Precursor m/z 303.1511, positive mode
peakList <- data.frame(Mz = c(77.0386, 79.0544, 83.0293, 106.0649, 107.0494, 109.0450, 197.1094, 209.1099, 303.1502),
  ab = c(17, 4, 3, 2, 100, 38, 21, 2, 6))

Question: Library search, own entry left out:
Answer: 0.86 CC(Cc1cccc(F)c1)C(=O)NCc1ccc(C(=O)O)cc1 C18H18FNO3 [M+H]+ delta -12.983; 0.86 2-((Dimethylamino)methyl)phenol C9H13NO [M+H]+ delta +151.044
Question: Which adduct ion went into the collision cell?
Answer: [M+H]+
Question: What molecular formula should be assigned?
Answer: C17H19FN2O2
Question: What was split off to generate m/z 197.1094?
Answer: C7H6O
Question: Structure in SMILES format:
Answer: CCN(Cc1ccc(O)cc1)C(=O)NCc1ccc(F)cc1
Question: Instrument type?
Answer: Bruker timsTOF Pro 2
Question: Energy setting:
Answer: 20/40/60 eV combined
Question: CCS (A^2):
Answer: 170.6
